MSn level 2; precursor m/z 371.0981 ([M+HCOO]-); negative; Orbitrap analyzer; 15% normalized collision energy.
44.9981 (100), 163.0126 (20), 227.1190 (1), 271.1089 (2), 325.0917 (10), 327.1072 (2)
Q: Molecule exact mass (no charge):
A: 326.0991
Q: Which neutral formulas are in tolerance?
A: C9H19FN6O2S2 (+1.2 ppm), C9H19N4O7P (+2.3 ppm), C14H13F3N4O2 (+2.6 ppm), C13H18ClF3N2O2 (-3.0 ppm); 34 CHNOPSFCl formulas within 5 ppm
Q: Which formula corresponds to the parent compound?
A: C14H13F3N4O2
Q: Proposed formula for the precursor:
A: C15H14F3N4O4-
Q: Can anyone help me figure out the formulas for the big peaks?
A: 325.0917 C14H12F3N4O2-; 163.0126 C5H2F3N2O-
Q: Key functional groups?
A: amide; pyridine; trifluoromethyl
Q: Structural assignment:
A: O=C(Cc1cccnc1)NCCn1nc(C(F)(F)F)ccc1=O
